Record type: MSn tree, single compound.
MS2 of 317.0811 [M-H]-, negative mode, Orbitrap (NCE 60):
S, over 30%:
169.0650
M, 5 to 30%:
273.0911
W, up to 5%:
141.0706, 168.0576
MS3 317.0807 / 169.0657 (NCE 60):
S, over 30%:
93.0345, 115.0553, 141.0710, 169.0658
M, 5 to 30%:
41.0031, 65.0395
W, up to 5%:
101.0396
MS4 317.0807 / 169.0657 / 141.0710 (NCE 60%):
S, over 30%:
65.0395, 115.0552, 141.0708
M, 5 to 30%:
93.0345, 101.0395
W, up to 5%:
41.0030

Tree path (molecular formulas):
C20H13O4-, minus C8H4O3 gives C12H9O-, minus CO gives C11H9-
formula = C20H14O4
smiles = O=C(O)c1ccccc1C(=O)c1ccc(O)c(-c2ccccc2)c1
name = Fendizoic acid
